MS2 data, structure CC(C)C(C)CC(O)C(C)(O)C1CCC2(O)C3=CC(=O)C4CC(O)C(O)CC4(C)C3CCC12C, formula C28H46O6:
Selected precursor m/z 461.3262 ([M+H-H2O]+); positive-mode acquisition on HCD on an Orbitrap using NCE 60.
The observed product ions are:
Product m/z, Rel. Int.
55.0541, 0.559
79.0538, 0.443
91.0542, 0.502
105.0694, 0.502
135.0799, 0.777
203.0337, 0.445
283.1703, 0.823
301.1799, 1.000
